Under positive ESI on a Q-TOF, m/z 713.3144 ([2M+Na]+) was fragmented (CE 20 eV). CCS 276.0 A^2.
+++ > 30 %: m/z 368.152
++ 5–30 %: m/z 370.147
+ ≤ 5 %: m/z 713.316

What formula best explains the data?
C17H23N5OS
Assigned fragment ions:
368.152 C17H23N5NaOS+
